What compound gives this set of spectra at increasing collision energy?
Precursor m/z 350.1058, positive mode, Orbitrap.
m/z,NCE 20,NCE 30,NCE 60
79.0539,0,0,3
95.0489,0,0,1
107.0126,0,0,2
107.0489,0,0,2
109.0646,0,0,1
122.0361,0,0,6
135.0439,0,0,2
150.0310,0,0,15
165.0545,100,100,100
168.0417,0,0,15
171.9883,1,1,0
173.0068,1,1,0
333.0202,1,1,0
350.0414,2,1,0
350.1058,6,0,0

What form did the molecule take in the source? [M+H]+
Molecular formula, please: C17H19NO5S
What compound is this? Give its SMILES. CCOC(=O)c1sc(NC(=O)c2c(OC)cccc2OC)cc1C
